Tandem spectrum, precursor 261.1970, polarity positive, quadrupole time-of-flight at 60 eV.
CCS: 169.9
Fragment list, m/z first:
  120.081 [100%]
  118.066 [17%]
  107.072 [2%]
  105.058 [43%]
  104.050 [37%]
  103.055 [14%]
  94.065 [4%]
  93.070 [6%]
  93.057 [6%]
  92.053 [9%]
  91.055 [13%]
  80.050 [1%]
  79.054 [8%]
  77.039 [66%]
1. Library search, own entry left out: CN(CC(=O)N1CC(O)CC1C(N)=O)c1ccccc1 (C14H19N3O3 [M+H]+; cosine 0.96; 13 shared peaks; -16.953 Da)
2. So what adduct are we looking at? [M+H]+
3. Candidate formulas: C13H25FN2O2 (-1.1 ppm), C16H24N2O (+3.3 ppm), C15H29ClO (-3.7 ppm), C9H21FN8 (+9.2 ppm), C13H28N2OS (-9.7 ppm); 6 CHNOPSFCl formulas within 10 ppm
4. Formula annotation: C16H24N2O
5. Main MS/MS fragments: 120.081 C8H10N+, 118.066 C8H8N+, 105.058 C7H7N+, 104.050 C7H6N+, 103.055 C8H7+, 91.055 C7H7+, 79.054 C6H7+, 77.039 C6H5+
6. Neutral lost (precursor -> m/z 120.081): C8H15NO
7. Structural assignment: CN(CC(=O)NC1CCCCCC1)c1ccccc1
